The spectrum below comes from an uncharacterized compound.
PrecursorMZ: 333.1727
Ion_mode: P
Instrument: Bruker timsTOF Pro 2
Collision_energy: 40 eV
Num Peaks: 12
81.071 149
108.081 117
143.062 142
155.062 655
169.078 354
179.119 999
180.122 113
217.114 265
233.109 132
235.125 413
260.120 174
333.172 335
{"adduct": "[M+H]+", "formula": "C17H21FN4O2", "smiles": "c1nc(N2CC3CCCC3(c3nnc(CC)o3)C2)cc(CO)c1F"}
